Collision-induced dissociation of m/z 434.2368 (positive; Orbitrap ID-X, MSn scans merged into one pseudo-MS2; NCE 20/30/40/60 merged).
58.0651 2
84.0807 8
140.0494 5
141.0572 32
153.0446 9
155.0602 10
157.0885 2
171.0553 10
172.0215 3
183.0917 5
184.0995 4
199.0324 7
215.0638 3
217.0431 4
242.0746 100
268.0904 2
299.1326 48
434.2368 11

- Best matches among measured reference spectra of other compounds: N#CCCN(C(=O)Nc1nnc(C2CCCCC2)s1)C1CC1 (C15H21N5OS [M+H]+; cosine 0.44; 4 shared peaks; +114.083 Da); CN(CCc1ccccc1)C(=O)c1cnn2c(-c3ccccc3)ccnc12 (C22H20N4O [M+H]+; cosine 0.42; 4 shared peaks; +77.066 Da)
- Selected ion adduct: [M+H]+
- Write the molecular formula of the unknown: C25H31N5S
- Functional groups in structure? tertiary amine; aniline nitrogen; benzene ring; pyridine; piperazine
- Structure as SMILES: Cc1cccc(CCNC(=S)Nc2ccc3nc(N4CCN(C)CC4)cc(C)c3c2)c1
- Chemical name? 3-[4-METHYL-2-(4-METHYLPIPERAZIN-1-YL)QUINOLIN-6-YL]-1-[2-(3-METHYLPHENYL)ETHYL]THIOUREA
